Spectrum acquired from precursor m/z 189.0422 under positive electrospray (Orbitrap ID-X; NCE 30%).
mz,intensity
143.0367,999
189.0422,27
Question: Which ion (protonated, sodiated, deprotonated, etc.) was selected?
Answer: [M+H]+
Question: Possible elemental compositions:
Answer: C6H9N2O3P (-0.8 ppm), C7H9ClN2O2 (-1.8 ppm), C5H5FN4O3 (+1.9 ppm)
Question: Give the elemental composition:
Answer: C7H9ClN2O2
Question: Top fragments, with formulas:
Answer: 143.0367 C6H8ClN2+
Question: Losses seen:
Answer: CH2O2 (formic acid (or H2O + CO)) to 143.0367
Question: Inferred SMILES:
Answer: Cc1nn(C(C)C(=O)O)cc1Cl
